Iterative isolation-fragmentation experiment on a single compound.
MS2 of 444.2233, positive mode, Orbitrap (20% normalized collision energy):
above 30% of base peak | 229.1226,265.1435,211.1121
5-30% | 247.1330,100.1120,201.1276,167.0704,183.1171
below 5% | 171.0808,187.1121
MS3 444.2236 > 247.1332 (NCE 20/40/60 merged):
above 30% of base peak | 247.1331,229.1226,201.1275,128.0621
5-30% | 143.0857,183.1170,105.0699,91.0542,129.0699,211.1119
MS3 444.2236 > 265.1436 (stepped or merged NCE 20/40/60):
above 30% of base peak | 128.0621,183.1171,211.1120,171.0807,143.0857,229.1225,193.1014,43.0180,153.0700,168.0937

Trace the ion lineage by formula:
C21H34NO9+ -(C6H15NO6)-> C15H19O3+
C21H34NO9+ -(C6H13NO5)-> C15H21O4+
adduct: [M+NH4]+
formula: C21H30O9
np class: Terpenoids; Sesquiterpenoids
smiles: C=C1C(=O)OC2C1CCC(C)(O)C1CC(OC3OC(CO)C(O)C(O)C3O)C(=C)C21
reported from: Ixeris repens, Taraxacum platycarpum, among others
